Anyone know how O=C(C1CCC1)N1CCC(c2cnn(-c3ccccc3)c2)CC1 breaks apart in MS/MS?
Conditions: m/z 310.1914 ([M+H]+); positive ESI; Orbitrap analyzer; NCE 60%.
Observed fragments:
W up to 5%	171.0914 [C11H11N2+]
M 5 to 30%	55.0175 [C3H3O+] 56.0491 [C3H6N+] 138.0909 [C8H12NO+] 145.0757 [C9H9N2+] 228.1497 [C14H18N3+]
S over 30%	55.0539 [C4H7+] 84.0803 [C5H10N+]
